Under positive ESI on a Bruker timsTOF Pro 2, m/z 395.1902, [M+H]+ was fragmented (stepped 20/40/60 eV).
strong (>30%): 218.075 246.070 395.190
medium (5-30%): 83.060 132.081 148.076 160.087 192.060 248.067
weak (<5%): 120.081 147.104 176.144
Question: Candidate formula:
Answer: C22H26N4OS
Question: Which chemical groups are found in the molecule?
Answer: amide; thioether; benzene ring
Question: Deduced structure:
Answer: CCC(C)c1ccccc1NC(=O)C(C)Sc1nnc(C)n1-c1ccccc1
